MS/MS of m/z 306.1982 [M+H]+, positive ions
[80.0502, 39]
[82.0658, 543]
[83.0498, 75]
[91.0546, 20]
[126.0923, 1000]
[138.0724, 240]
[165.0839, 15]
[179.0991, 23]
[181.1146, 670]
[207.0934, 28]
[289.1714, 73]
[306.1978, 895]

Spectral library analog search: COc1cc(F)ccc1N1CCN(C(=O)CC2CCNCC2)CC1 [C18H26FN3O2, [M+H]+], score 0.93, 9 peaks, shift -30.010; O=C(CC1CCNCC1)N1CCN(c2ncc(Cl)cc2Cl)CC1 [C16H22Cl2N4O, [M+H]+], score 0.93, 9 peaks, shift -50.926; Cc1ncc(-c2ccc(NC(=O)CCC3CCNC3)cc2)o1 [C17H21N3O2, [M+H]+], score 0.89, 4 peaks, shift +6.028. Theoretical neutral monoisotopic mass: 305.1903. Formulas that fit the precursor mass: C17H24FN3O (+1.9 ppm), C20H23N3 (+5.7 ppm), C14H28FN3OS (-9.1 ppm); 13 CHNOPSFCl formulas within 10 ppm. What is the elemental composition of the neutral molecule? C17H24FN3O. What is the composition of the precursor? C17H25FN3O+. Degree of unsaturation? 7. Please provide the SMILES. O=C(CC1CCNCC1)N1CCN(c2ccccc2F)CC1. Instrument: Bruker timsTOF Pro 2. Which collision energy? 20/40/60 eV combined. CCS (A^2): 178.9.
